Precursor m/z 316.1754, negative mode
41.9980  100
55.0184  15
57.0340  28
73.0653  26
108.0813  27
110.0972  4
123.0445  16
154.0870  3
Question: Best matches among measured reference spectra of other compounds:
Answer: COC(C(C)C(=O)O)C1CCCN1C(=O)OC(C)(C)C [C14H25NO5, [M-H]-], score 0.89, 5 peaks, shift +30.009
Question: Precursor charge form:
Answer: [M-H]-
Question: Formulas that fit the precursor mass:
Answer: C16H28FNO2S (+0.6 ppm), C15H27NO6 (-3.7 ppm), C11H23F4N5O (-3.8 ppm), C13H26F3NO4 (+4.0 ppm); 7 CHNOPSFCl formulas within 5 ppm
Question: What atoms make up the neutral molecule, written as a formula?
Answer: C15H27NO6
Question: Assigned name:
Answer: Monomethyl auristatin E intermediate-2
Question: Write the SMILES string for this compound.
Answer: COCOC(C(C)C(=O)O)C1CCCN1C(=O)OC(C)(C)C
Question: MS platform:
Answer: Orbitrap ID-X
Question: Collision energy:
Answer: NCE 60%
